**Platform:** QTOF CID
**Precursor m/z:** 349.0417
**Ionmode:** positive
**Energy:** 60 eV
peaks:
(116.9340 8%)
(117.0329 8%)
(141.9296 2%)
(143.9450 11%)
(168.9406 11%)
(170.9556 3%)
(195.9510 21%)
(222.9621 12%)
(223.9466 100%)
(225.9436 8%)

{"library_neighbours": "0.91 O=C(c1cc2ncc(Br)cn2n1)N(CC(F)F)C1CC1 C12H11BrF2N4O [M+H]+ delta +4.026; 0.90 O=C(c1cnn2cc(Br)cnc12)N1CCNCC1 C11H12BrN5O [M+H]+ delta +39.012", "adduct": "[M+H]+", "formula": "C13H13BrN6O", "groups": "amide; imidazole; pyrazole; pyrimidine; aryl bromide", "smiles": "c1(Br)cnc2cc(C(=O)NCCCn3ccnc3)nn2c1"}
